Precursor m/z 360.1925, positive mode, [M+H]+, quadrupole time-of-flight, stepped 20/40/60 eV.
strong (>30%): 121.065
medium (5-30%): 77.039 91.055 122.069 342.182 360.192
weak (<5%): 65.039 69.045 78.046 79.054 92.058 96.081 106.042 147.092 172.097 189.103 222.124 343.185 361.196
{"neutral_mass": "359.1845", "formula": "C19H25N3O4", "fragments": "342.182 C19H24N3O3+, 222.124 C11H16N3O2+, 172.097 C8H14NO3+, 121.065 C8H9O+, 96.081 C6H10N+, 91.055 C7H7+, 78.046 C6H6+, 77.039 C6H5+", "smiles": "C(OCC(=O)NC1CC(Cn2cccn2)CC1O)c1cccc(OC)c1"}
